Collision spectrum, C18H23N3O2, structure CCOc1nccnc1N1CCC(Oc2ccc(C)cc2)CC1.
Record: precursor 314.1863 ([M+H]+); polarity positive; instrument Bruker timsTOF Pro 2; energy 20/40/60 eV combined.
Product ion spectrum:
97.0406 12 C4H5N2O+ / 108.0567 12 C5H6N3+ / 124.0515 45 C5H6N3O+ / 150.0671 45 C7H8N3O+ / 152.0826 90 C7H10N3O+ / 178.0983 57 C9H12N3O+ / 206.1293 89 C11H16N3O+ / 314.1867 100 C18H24N3O2+
CCS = 179.8
